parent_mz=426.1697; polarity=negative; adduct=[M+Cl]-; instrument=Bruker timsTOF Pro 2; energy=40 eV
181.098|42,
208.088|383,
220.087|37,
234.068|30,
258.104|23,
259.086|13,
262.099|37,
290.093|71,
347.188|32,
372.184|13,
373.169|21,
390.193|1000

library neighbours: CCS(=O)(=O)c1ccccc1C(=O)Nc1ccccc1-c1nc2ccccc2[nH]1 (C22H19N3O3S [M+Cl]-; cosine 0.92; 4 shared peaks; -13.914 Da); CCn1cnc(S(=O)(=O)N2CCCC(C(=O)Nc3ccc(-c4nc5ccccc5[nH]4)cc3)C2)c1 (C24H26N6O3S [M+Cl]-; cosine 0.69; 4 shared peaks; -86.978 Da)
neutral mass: 391.2008
formula: C22H25N5O2
smiles: CN(C)CCN1CC(C(=O)Nc2cccc(-c3nc4ccccc4[nH]3)c2)CC1=O
